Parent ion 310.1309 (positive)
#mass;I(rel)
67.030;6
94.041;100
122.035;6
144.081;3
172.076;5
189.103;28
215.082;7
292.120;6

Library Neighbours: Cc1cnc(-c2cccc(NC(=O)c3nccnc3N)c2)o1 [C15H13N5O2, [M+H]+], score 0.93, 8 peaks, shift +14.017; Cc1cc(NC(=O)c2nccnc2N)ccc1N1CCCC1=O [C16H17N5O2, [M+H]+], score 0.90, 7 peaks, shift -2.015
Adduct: [M+H]+
Neutral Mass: 309.1226
Formula: C16H15N5O2
Fragments: 292.120 C16H14N5O+, 215.082 C12H11N2O2+, 189.103 C11H13N2O+, 172.076 C11H10NO+, 122.035 C5H4N3O+, 94.041 C4H4N3+
Groups: amide, benzene ring
Smiles: Cc1coc(-c2cc(NC(=O)c3nccnc3N)ccc2C)n1
Instrument: Bruker timsTOF Pro 2
Collision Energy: 40 eV
